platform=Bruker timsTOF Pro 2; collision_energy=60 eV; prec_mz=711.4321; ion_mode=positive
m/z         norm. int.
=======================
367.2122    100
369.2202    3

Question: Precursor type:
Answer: [2M+Na]+
Question: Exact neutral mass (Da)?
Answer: 344.2212
Question: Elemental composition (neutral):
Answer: C19H28N4O2
